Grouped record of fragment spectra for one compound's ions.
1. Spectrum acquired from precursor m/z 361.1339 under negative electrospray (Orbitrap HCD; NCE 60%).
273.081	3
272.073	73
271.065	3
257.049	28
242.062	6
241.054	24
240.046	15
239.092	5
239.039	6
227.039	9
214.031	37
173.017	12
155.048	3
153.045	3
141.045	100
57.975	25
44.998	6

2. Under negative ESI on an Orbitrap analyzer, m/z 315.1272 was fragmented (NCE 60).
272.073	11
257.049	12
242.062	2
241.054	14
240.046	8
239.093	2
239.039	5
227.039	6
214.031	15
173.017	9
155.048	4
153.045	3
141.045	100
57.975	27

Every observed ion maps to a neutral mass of 316.1357 from 361.1339 as [M+HCOO]-; 316.1345 from 315.1272 as [M-H]-.
Question: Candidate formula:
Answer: C16H20N4OS
Question: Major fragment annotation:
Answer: from the [M+HCOO]- precursor, 273.081 C13H13N4OS-; 257.049 C12H9N4OS-; 241.054 C12H9N4S-; 239.039 C12H7N4S-; 227.039 C11H7N4S-
Question: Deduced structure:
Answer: CC(C)Sc1nnc(-c2c[nH]c3ccccc23)n1CCOC
